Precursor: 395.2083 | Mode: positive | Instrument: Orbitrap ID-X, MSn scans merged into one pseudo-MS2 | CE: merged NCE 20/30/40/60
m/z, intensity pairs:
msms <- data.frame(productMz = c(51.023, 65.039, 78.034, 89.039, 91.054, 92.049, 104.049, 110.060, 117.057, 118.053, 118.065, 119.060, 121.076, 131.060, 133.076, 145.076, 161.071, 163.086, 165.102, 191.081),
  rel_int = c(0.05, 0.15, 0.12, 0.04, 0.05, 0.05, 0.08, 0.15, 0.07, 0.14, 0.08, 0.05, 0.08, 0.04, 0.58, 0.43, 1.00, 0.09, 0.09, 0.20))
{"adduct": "[M+H]+", "formula": "C22H26N4O3", "smiles": "Cc1ccc(N2CCCC(NC(=O)c3cccnc3N3CCOCC3)C2=O)cc1"}
